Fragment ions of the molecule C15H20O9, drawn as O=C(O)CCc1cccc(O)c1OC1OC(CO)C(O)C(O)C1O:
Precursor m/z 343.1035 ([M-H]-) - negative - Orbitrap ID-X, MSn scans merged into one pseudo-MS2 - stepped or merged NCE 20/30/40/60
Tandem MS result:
over 30%: 137.0607 [C8H9O2-]; 181.0504 [C9H9O4-]; 122.0373 [C7H6O2-]; 163.0400 [C9H7O3-]. 5 to 30%: 41.0031 [C2HO-]; 135.0452 [C8H7O2-]; 343.1011; 121.0295 [C7H5O2-].
